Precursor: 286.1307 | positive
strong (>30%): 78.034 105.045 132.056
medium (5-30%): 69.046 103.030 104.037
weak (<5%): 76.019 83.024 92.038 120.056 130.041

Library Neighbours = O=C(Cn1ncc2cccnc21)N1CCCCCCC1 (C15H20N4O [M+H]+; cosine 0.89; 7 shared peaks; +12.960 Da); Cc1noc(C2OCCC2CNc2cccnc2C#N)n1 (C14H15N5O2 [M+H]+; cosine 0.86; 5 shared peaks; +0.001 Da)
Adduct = [M+H]+
Formula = C14H15N5O2
Smiles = Cc1noc(C2OCCC2CNc2cnccc2C#N)n1
Instrument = Bruker timsTOF Pro 2
Collision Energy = 60 eV
Ccs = 165.2
